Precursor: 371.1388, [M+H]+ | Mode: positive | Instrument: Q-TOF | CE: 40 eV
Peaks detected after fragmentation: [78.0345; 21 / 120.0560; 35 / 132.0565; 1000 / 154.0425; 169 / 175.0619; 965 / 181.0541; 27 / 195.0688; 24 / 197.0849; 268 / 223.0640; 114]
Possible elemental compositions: C13H16F2N8O3 (+0.5 ppm), C18H19ClN6O (+1.7 ppm), C13H24FN2O7P (+2.7 ppm), C13H21F3N4O3S (+7.8 ppm); 107 CHNOPSFCl formulas within 10 ppm. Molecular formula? C18H19ClN6O. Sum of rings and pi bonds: 12. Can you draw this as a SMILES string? C1CN(c2ccccc2Cl)CCN1C(=O)NCc1nnc2ccccn12. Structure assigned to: 4-(2-chlorophenyl)-N-({[1,2,4]triazolo[4,3-a]pyridin-3-yl}methyl)piperazine-1-carboxamide.
